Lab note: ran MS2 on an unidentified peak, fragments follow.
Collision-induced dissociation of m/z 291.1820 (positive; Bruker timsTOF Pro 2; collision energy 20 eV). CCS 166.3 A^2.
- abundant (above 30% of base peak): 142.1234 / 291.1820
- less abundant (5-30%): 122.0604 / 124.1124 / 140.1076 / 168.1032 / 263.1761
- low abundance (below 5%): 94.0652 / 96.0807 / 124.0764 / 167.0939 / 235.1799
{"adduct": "[M+H]+", "formula": "C15H22N4O2", "rdbe": "7", "groups": "amide, pyrrolidine", "smiles": "O=C(C1CCCc2[nH]nnc21)N1CCCC1C1CCCO1"}
